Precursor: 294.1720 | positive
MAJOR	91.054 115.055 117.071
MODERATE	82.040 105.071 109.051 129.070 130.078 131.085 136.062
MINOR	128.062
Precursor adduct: [M+H]+
Exact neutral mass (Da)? 293.1640
State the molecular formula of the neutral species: C17H19N5
What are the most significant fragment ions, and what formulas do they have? 117.071 C9H9+, 115.055 C9H7+, 91.054 C7H7+
Fragment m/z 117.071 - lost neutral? C8H11N5
Which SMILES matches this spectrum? CC1(C)CCc2ccccc2C1Nc1nccn2cnnc12
What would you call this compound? N-(2,2-dimethyl-1,2,3,4-tetrahydronaphthalen-1-yl)-[1,2,4]triazolo[4,3-a]pyrazin-8-amine
Instrument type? Bruker timsTOF Pro 2
Which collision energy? 60 eV
CCS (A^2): 166.2
